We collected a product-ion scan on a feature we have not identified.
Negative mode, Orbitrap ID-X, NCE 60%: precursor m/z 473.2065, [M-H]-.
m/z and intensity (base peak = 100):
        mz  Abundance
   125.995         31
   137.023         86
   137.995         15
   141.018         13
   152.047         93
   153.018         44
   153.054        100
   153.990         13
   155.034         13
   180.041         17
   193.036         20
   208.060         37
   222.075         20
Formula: C28H30N2O5
Groups: amide, methoxy, benzene ring, indole
Smiles: CCN(C(=O)c1cc(OC)c(OC)c(OC)c1)C(c1ccc(OC)cc1)c1c[nH]c2ccccc12
